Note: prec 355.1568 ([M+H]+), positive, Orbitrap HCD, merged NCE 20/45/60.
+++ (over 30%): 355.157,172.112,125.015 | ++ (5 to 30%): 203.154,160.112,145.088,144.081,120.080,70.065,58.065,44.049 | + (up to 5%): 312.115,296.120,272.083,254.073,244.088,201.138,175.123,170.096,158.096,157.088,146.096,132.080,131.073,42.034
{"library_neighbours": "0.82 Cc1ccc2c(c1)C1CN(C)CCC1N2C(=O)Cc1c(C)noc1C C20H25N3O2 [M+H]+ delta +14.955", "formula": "C21H23ClN2O", "fragments": "203.154 C13H19N2+, 172.112 C12H14N+, 160.112 C11H14N+, 125.015 C7H6Cl+, 70.065 C4H8N+", "smiles": "Cc1ccc2c(c1)C1CN(C)CCC1N2C(=O)Cc1ccc(Cl)cc1", "name": "5-[(4-chlorophenyl)acetyl]-2,8-dimethyl-2,3,4,4a,5,9b-hexahydro-1H-pyrido[4,3-b]indole"}
